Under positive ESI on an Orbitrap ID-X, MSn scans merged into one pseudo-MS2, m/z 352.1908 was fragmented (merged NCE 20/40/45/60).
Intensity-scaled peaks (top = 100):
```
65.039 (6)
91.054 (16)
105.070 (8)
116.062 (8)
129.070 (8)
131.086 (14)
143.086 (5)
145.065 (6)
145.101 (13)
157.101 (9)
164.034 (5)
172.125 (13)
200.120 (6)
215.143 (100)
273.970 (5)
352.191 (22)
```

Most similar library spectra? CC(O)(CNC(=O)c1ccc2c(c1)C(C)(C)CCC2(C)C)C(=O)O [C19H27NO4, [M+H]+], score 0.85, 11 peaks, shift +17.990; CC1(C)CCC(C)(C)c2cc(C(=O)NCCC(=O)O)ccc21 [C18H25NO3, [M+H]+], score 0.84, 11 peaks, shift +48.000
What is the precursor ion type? [M+H]+
Elemental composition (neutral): C22H25NO3
Give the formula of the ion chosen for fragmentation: C22H26NO3+
Top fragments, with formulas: 215.143 C15H19O+, 172.125 C13H16+, 157.101 C12H13+, 145.101 C11H13+, 131.086 C10H11+
Based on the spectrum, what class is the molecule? Anilides
Structure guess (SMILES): CC1(C)CCC(C)(C)c2cc(C(=O)Nc3ccc(C(=O)O)cc3)ccc21
Assigned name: 4-{[(5,5,8,8-Tetramethyl-5,6,7,8-tetrahydronaphthalen-2-yl)carbonyl]amino}benzoic acid
